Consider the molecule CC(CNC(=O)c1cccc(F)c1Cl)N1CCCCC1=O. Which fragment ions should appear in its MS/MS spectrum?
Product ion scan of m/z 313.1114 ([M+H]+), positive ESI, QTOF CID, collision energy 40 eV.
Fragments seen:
mz RA
82.0660 5
96.0814 2
100.0765 3
112.1126 13
128.9905 4
139.1236 10
140.1074 100
156.9858 61
214.0440 5
